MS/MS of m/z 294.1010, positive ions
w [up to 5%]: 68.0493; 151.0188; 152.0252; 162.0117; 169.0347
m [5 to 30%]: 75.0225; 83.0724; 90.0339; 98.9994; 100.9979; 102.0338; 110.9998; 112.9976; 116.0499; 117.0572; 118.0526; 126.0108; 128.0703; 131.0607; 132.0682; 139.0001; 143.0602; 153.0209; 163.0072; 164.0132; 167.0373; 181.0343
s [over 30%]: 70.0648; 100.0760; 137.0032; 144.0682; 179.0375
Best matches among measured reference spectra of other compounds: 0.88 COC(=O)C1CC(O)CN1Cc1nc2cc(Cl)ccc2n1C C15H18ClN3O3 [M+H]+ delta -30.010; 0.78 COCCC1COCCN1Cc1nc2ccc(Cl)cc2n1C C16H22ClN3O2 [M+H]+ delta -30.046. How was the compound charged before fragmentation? [M+H]+. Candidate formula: C14H16ClN3O2. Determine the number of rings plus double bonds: 8. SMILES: n1c(CN2CCCC2C(=O)O)n(C)c2ccc(Cl)cc12. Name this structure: (2R)-1-[(5-chloro-1-methyl-1H-1,3-benzodiazol-2-yl)methyl]pyrrolidine-2-carboxylic acid. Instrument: Bruker timsTOF Pro 2. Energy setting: 60 eV. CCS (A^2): 165.4.
